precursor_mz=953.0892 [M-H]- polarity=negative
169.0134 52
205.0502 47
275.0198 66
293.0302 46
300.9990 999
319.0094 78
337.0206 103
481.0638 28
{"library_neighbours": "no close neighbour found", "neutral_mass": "954.0974", "formula": "C41H30O27", "fragments": "169.0134 C7H5O5-", "diagnostic_ions": "169.0134 = gallate", "class": "Phenylpropanoids and polyketides / Tannins", "np_class": "Shikimates and Phenylpropanoids > Phenolic acids (C6-C1) > Gallotannins", "smiles": "O=C(O)CC1C(=O)OC2C3COC(=O)c4cc(O)c(O)c(O)c4-c4c(cc(O)c(O)c4O)C(=O)OC2C(OC(=O)c2cc(O)c(O)c4c2C1C(O)C(=O)O4)C(OC(=O)c1cc(O)c(O)c(O)c1)O3", "name": "Chebulagic acid", "reported_from": "Terminalia chebula, Terminalia citrina, Terminalia catappa and 12 more", "instrument": "Orbitrap ID-X", "collision_energy": "NCE 20"}
